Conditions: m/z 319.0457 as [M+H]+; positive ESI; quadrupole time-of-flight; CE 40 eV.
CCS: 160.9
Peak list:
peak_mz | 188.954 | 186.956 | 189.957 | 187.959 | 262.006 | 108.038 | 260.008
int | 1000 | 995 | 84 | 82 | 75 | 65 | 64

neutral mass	318.0379
formula	C12H16BrFN2O2
fragments	260.008 C10H12BrFNO+; 186.956 C7H5BrF+; 108.038 C7H5F+
smiles	CNC(=O)CN(CCO)Cc1cc(Br)ccc1F
